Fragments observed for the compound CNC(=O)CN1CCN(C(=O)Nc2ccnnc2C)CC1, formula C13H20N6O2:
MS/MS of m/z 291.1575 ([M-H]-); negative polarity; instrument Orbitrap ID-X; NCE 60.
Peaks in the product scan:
**STRONG (30-100%)** 41.9981 [CNO-] 72.0449 [C3H6NO-] 87.0558 [C3H7N2O-] 108.0562 [C5H6N3-] 156.1135 [C7H14N3O-]
**MEDIUM (5-30%)** 65.0140 [C3HN2-] 99.0558 [C4H7N2O-] 134.0354 [C6H4N3O-]
